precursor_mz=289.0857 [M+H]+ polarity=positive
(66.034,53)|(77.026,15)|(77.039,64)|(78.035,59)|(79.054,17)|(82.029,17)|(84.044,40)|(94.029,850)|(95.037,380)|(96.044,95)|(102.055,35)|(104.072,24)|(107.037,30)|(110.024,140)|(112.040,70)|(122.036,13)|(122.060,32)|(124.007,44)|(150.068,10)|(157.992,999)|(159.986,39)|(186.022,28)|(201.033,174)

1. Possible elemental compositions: C9H10F2N6O3 (+0.6 ppm), C11H16N2O5S (+1.5 ppm), C14H15F3OS (-4.0 ppm), C10H19Cl2FN2O2 (-8.1 ppm), C15H8N6O (+8.6 ppm); 54 CHNOPSFCl formulas within 10 ppm
2. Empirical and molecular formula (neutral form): C11H16N2O5S
3. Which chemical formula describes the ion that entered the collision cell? C11H17N2O5S+
4. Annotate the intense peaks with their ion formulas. 201.033 C7H9N2O3S+; 157.992 C5H4NO3S+; 96.044 C5H6NO+; 95.037 C5H5NO+; 94.029 C5H4NO+
5. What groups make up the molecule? carboxylic acid, sulfonamide, pyridine
6. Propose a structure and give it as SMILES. CCOc1ccc(S(=O)(=O)N(C)CCC(=O)O)cn1
7. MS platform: Bruker timsTOF Pro 2
8. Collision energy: 40 eV
9. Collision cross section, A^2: 160.8
